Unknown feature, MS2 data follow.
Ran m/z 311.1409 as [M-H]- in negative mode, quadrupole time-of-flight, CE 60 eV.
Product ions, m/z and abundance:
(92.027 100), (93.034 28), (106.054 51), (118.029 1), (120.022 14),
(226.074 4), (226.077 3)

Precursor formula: C18H19N2O3-
Which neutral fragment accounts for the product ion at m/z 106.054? C12H13O3
State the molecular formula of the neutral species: C18H20N2O3
SMILES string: O=C(Nc1ccc(NC2CCOCC2)cc1)c1ccccc1O
